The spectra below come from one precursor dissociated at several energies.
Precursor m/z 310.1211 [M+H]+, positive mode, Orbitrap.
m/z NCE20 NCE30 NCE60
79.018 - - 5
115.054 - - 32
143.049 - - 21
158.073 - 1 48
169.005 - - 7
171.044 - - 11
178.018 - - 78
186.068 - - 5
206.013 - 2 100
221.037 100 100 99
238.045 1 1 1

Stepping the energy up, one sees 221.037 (C12H10ClO2+) lose its lead to 206.013 (C11H7ClO2+).
Assign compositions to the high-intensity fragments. 221.037 C12H10ClO2+, 206.013 C11H7ClO2+, 178.018 C10H7ClO+, 171.044 C11H7O2+, 143.049 C10H7O+. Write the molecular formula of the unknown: C16H20ClNO3. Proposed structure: CCC(CO)NCc1ccc(-c2ccc(OC)c(Cl)c2)o1. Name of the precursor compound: 2-({[5-(3-chloro-4-methoxyphenyl)furan-2-yl]methyl}amino)butan-1-ol.
